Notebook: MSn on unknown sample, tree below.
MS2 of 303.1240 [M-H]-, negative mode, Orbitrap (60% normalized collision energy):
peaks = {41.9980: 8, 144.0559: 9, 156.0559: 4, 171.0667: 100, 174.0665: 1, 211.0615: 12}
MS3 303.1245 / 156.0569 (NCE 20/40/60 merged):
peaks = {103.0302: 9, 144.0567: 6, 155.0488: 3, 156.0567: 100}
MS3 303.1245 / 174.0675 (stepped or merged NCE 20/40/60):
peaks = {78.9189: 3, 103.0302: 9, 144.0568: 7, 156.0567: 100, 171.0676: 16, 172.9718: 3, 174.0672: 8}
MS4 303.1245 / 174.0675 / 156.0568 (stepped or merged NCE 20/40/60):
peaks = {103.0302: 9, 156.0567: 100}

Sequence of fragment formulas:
C18H15N4O-, minus C9H9NO gives C9H6N3-
Deduce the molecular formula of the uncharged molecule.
C18H16N4O
Inferred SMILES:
O=C(CCc1ccccc1)Nc1cnc(-c2cccnc2)nc1
Proper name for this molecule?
3-PHENYL-N-[2-(PYRIDIN-3-YL)PYRIMIDIN-5-YL]PROPANAMIDE
